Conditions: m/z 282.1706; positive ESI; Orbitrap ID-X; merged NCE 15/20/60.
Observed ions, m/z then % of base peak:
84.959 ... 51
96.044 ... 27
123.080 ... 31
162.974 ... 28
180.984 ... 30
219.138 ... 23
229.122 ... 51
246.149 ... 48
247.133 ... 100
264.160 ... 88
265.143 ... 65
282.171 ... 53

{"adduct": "[M+H]+", "formula": "C15H23NO4", "smiles": "CC1CC(=CCC(CC(N)=O)CC(=O)O)C(=O)C(C)C1", "name": "Secocycloheximide A"}
